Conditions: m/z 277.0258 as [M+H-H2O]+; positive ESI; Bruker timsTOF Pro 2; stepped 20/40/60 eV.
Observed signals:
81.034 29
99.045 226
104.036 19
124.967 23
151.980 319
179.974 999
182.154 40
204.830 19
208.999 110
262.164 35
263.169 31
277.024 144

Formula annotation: C10H9F3N2O3S
Identify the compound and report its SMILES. O=C(NCC1(C(=O)O)CC1)c1ncsc1C(F)(F)F
